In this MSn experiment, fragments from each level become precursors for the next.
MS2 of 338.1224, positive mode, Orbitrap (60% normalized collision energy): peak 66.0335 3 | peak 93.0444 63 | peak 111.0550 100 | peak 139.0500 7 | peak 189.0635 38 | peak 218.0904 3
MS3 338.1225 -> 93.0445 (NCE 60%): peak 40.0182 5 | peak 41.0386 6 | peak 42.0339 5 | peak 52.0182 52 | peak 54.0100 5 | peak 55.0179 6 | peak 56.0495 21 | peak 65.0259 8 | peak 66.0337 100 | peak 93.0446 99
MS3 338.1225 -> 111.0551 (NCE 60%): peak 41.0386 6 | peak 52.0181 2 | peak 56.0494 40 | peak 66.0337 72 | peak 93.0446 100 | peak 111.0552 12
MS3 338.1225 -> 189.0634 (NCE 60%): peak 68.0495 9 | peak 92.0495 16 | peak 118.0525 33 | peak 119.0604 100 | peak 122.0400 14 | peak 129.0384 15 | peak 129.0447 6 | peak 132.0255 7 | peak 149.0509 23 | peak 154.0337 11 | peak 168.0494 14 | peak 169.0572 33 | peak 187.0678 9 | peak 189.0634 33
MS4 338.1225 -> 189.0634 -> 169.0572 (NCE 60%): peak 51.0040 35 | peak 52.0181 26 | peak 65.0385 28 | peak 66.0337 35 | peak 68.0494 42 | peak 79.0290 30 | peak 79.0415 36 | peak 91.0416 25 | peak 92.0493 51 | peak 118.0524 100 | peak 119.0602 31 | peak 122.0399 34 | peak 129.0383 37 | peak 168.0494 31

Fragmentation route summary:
C15H15F3N5O+ -(C10H10F3N3O)-> C5H5N2+
C15H15F3N5O+ -(C7H7N3O)-> C8H8F3N2+ -(FH)-> C8H7F2N2+
{"adduct": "[M+H]+", "formula": "C15H14F3N5O", "smiles": "Nc1cccnc1C(=O)N1CCC(c2nccc(C(F)(F)F)n2)C1"}
